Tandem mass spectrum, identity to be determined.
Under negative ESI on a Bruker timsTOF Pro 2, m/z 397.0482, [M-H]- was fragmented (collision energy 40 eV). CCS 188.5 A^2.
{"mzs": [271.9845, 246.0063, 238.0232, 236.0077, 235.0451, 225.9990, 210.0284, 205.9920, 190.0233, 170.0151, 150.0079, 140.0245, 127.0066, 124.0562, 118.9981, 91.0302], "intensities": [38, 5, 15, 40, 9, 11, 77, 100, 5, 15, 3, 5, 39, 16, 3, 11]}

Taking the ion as [M-H]-, the neutral mass is 397.0482 + 1.0073 = 398.0555 Da.
Formula: C17H11ClF4N4O, -0.7 ppm, RDBE 12 (one of 244 candidates at 10 ppm).
Going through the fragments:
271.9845 C10H2ClF3N3O-, loss of C7H8FN
238.0232 C10H3F3N3O-, loss of C7H7ClFN
236.0077 C10HF3N3O-, loss of C7H9ClFN
225.9990 C9H3ClF2N3-, loss of C8H7F2NO
210.0284 C9H3F3N3-, loss of C8H7ClFNO
205.9920 C9H2ClFN3-, loss of C8H8F3NO
124.0562 C7H7FN-, loss of C10H3ClF3N3O
Substructure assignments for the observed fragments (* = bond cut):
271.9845 *C(=O)c1cnn(-c2ncccc2Cl)c1C(F)(F)F
238.0232 *C(=O)c1cnn(-c2ncccc2*)c1C(F)(F)F
236.0077 *C(=O)c1cnn(-c2ncccc2*)c1C(F)(F)F
210.0284 *c1cccnc1-n1ncc(*)c1C(F)(F)F
The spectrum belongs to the C17H11ClF4N4O compound Cc1cc(F)cc(NC(=O)c2cnn(-c3ncccc3Cl)c2C(F)(F)F)c1.
